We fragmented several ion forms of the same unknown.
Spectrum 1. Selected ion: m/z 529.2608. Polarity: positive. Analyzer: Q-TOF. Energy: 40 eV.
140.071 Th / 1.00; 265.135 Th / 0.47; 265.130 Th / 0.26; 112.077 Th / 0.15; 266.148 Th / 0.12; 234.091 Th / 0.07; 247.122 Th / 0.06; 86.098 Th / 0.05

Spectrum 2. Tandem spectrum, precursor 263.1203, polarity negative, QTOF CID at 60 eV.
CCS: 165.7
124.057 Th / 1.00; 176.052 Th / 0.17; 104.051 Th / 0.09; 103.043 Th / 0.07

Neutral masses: 264.1268 from 529.2608 as [2M+H]+; 264.1276 from 263.1203 as [M-H]-.
Q: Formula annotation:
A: C14H17FN2O2
Q: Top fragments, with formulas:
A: from the [2M+H]+ precursor, 265.135 C14H18FN2O2+; 140.071 C7H10NO2+; 112.077 C6H10NO+; 86.098 C5H12N+
Q: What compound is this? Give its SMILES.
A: c1cc(NC(=O)C2CCN(C)C(=O)C2)cc(C)c1F
